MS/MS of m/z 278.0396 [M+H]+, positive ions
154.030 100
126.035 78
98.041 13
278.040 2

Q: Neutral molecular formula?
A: C12H8FN3O2S
Q: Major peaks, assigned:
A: 126.035 C6H5FNO+, 98.041 C5H5FN+
Q: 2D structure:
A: O=c1ccc(F)cn1Cc1nc(-c2ccsc2)no1
Q: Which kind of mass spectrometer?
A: Bruker timsTOF Pro 2
Q: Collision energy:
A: 20 eV
Q: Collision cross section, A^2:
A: 158.3
